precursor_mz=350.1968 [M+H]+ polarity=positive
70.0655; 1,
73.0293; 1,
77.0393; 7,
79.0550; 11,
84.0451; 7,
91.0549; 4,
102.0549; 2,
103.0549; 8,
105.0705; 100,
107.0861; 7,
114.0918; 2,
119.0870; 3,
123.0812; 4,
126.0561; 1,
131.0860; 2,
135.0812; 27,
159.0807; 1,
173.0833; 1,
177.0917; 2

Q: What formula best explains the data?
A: C19H27NO5
Q: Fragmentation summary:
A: 135.0812 C9H11O+, 107.0861 C8H11+, 105.0705 C8H9+, 103.0549 C8H7+, 91.0549 C7H7+, 84.0451 C4H6NO+, 79.0550 C6H7+, 77.0393 C6H5+
Q: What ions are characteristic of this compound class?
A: 77.0393 = phenyl
Q: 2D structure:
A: Cc1cccc(OCCC(=O)N(CCC(=O)O)C2CCOCC2)c1C
Q: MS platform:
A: Bruker timsTOF Pro 2
Q: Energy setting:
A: 60 eV
Q: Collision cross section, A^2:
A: 181.7
